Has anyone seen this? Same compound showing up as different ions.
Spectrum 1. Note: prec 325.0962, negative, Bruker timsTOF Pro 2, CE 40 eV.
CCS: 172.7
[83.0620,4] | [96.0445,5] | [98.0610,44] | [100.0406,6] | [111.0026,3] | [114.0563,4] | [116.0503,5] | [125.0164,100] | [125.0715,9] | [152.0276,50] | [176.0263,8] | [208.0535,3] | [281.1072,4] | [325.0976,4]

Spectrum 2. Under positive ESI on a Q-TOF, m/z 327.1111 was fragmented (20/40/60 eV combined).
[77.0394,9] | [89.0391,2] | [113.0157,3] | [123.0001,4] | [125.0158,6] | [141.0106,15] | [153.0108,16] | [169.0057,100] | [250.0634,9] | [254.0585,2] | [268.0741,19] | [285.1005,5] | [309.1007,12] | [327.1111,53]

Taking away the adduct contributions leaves 326.1035 from 325.0962 as [M-H]-; 326.1038 from 327.1111 as [M+H]+.
FORMULA	C15H19ClN2O4
FRAGMENTS	from the [M-H]- precursor, 176.0263 C10H7ClN-, 152.0276 C8H7ClN-, 125.0715 C6H9N2O-, 125.0164 C7H6Cl-, 98.0610 C5H8NO-
SMILES	CC(=O)NCC1CN(Cc2cc(C(=O)O)ccc2Cl)CCO1
